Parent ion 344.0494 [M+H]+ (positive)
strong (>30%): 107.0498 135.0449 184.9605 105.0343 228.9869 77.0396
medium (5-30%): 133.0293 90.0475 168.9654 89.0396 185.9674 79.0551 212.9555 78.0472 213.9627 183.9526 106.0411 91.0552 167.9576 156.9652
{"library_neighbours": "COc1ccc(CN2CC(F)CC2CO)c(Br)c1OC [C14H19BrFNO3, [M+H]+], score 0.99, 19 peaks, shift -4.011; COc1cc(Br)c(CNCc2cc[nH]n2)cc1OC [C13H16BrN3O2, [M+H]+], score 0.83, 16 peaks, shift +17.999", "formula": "C14H18BrNO4", "fragments": "184.9605 C7H6BrO+; 135.0449 C8H7O2+; 107.0498 C7H7O+", "rdbe": "6", "smiles": "COc1ccc(CN2CCCC2C(=O)O)c(Br)c1OC", "name": "(2R)-1-[(2-bromo-3,4-dimethoxyphenyl)methyl]pyrrolidine-2-carboxylic acid", "instrument": "Bruker timsTOF Pro 2", "collision_energy": "60 eV", "ccs": "165.2"}
